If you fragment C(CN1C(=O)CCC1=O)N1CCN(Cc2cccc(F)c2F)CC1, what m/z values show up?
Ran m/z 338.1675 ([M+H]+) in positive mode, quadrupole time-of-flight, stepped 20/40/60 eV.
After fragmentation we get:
Large (>30%)	99.092 338.168
Medium (5-30%)	98.061 126.056 127.036
Small (<5%)	70.066 84.069 97.076 169.098 170.078
CCS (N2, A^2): 180.7
